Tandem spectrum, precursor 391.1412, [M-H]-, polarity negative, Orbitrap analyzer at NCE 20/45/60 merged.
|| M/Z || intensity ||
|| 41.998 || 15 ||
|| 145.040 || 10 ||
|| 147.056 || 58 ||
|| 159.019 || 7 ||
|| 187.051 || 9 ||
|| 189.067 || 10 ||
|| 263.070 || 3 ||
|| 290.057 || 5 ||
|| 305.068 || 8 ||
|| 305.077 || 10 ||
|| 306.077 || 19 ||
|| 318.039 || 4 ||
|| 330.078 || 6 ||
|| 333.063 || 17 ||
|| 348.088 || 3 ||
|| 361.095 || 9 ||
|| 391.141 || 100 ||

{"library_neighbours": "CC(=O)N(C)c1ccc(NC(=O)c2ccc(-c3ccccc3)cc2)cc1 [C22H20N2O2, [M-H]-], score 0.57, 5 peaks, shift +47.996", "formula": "C21H20N4O4", "rdbe": "14", "name": "N-(2-METHYL-3-{3-[2-OXO-3-(PROPAN-2-YL)-2,3-DIHYDRO-1,3-BENZOXAZOL-6-YL]-1,2,4-OXADIAZOL-5-YL}PHENYL)ACETAMIDE", "smiles": "n1(C(C)C)c(=O)oc2cc(-c3noc(-c4cccc(NC(C)=O)c4C)n3)ccc21"}
